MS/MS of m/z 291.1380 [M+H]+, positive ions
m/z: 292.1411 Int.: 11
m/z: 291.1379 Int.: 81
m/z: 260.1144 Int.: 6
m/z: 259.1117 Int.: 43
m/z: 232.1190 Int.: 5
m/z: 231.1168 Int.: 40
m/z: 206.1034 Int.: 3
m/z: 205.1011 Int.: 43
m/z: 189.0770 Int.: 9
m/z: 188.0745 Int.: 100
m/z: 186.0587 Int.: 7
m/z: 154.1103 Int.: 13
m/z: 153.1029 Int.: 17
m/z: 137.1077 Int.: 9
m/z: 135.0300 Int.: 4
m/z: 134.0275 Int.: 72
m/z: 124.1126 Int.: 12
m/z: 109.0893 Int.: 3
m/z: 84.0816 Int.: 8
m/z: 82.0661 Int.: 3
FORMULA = C12H22N2O4S
DIAGNOSTIC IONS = 84.0816 = tetrahydropyridinium (piperidine type)
SMILES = COC(C)C(=O)NC1CCN(S(=O)(=O)C2CC2)CC1
INSTRUMENT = Bruker timsTOF Pro 2
COLLISION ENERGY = 20 eV
CCS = 161.9
